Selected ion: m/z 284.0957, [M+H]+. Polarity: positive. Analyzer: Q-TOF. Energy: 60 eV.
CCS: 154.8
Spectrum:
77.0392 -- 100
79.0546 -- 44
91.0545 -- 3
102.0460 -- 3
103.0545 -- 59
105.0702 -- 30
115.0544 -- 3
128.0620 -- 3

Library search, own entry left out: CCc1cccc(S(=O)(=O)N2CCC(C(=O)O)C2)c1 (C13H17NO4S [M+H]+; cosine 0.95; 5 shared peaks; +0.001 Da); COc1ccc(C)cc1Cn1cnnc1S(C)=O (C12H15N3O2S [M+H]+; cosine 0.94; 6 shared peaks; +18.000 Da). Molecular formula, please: C13H17NO4S. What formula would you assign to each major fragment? 103.0545 C8H7+, 79.0546 C6H7+, 77.0392 C6H5+. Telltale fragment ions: 91.0545 = benzyl/tropylium; 77.0392 = phenyl. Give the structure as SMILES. C=CCN(CC(=O)O)S(=O)(=O)c1ccccc1CC.
